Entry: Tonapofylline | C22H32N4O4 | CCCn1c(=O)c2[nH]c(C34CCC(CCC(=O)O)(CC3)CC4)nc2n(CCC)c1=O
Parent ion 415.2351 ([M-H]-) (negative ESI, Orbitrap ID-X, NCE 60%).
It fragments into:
206.118  16 / 232.121  9 / 259.131  9 C14H17N3O2- / 261.147  6 C14H19N3O2- / 288.134  26 / 289.142  37 / 299.150  15 C16H19N4O2- / 315.144  15 C16H19N4O3- / 330.131  9 C16H18N4O4- / 330.181  71 / 343.139  16 C17H19N4O4- / 357.155  100 C18H21N4O4- / 372.179  85 C19H24N4O4- / 373.186  69 C19H25N4O4- / 415.233  96 C22H31N4O4-
